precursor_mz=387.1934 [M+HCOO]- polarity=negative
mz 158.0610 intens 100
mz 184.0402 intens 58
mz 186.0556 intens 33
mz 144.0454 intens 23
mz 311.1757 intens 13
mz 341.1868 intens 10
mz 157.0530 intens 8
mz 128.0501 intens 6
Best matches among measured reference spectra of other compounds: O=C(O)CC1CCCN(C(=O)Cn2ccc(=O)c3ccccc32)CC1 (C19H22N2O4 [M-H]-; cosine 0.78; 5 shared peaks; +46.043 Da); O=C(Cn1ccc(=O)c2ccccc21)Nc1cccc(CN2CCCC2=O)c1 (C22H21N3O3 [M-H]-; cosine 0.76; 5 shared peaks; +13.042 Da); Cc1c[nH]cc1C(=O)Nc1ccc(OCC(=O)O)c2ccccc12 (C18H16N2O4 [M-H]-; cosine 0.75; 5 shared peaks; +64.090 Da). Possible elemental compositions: C20H26N2O3 (+2.5 ppm), C15H27ClN6O (+5.0 ppm), C17H27F5O (-8.8 ppm); 39 CHNOPSFCl formulas within 10 ppm. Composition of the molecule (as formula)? C20H26N2O3. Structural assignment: CC(C)C1(CO)CCCN(C(=O)Cn2ccc(=O)c3ccccc32)C1. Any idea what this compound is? 1-{2-[3-(hydroxymethyl)-3-(propan-2-yl)piperidin-1-yl]-2-oxoethyl}-1,4-dihydroquinolin-4-one. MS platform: Bruker timsTOF Pro 2. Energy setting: 40 eV. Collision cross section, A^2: 194.1.
